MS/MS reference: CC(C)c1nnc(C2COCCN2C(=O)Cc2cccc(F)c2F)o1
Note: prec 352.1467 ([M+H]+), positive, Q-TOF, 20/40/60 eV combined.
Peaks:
- >30%: 86.0601 [C4H8NO+],113.0713 [C5H9N2O+],127.0358 [C7H5F2+]
- 5-30%: 198.1247,240.0837 [C12H12F2NO2+],352.1468 [C17H20F2N3O3+]
